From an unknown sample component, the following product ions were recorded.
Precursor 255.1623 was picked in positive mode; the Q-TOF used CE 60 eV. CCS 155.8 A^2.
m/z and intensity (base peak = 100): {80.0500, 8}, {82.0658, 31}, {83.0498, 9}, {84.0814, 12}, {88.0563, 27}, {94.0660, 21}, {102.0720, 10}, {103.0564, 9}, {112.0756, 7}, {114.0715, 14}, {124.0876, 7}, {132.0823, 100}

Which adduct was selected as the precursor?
[M+H]+
Precursor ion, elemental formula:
C12H20FN4O+
Suggest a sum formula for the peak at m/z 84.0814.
C5H10N+
Molecular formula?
C12H19FN4O
How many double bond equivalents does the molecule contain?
5
Structure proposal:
Cc1nnc(CN2CC(F)CC2CO)n1C1CC1
